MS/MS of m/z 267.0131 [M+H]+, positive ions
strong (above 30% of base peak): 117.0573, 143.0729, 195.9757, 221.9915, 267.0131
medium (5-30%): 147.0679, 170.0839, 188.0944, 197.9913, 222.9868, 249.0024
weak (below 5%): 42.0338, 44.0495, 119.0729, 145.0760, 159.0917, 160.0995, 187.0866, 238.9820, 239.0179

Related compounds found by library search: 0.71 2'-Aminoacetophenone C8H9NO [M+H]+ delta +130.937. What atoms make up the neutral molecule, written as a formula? C11H11BrN2O. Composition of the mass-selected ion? C11H12BrN2O+. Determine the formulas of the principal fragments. 249.0024 C11H10BrN2+; 221.9915 C10H9BrN+; 195.9757 C8H7BrN+; 143.0729 C10H9N+; 117.0573 C8H7N+. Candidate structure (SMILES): CC1=NC(C)C(=O)Nc2cc(Br)ccc21. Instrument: Orbitrap ID-X. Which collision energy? 45% (normalized).
